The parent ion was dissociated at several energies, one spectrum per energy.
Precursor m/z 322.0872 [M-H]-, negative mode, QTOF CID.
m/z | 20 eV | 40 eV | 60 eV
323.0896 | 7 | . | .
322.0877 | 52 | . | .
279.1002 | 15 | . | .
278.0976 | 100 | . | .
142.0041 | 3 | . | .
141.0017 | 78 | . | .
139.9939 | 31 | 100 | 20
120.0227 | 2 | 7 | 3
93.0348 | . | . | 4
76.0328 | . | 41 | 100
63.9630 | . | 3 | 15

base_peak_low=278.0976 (C13H16N3O2S-); base_peak_high=76.0328 (C6H4-)
1. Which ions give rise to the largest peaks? 278.0976 C13H16N3O2S-, 141.0017 C6H5O2S-, 76.0328 C6H4-, 63.9630 O2S-
2. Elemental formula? C14H17N3O4S
3. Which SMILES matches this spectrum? CCn1nc(C)c(NS(=O)(=O)c2ccc(C(=O)O)cc2)c1C
